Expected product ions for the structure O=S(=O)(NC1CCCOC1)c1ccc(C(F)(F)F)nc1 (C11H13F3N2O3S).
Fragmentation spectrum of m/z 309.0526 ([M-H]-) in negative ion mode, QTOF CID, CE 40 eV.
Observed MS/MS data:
mz=63.963 int=9 O2S-
mz=98.061 int=8 C5H8NO-
mz=141.028 int=18
mz=146.022 int=45 C6H3F3N-
mz=155.062 int=8
mz=161.033 int=100
mz=162.018 int=22
mz=164.040 int=6 C5H10NO3S-
mz=166.035 int=11
mz=175.068 int=32
mz=195.074 int=14
mz=205.078 int=14
mz=224.076 int=12
mz=225.084 int=7
mz=245.091 int=30
mz=309.052 int=16 C11H12F3N2O3S-
CCS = 162.4
